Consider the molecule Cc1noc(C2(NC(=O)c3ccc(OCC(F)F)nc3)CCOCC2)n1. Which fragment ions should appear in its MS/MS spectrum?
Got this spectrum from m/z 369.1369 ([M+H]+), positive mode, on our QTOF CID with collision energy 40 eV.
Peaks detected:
95.013|2
118.047|3
122.024|7
137.071|3
158.042|8
173.071|2
186.037|100
285.106|3
